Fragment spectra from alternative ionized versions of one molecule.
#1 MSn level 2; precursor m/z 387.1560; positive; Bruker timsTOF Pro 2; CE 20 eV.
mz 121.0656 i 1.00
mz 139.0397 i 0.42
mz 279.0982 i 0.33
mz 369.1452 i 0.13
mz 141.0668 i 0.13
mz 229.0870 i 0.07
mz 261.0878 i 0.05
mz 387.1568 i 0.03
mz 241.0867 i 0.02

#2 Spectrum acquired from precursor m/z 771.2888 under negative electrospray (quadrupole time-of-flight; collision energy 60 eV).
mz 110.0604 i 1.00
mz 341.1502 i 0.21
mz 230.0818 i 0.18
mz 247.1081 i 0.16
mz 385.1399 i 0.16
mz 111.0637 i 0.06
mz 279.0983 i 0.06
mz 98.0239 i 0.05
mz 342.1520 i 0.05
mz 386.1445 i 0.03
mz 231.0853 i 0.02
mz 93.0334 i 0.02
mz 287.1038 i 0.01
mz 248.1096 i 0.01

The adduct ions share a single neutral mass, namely 386.1487 from 387.1560 as [M+H]+; 386.1480 from 771.2888 as [2M-H]-.
FORMULA: C20H22N2O6
FRAGMENTS: from the [2M-H]- precursor, 385.1399 C20H21N2O6-; 341.1502 C19H21N2O4-; 247.1081 C13H15N2O3-; 230.0818 C13H12NO3-; 110.0604 C6H8NO-
SMILES: COc1ccc(CN2CC(C(=O)NCc3cc(C(=O)O)c(C)o3)CC2=O)cc1
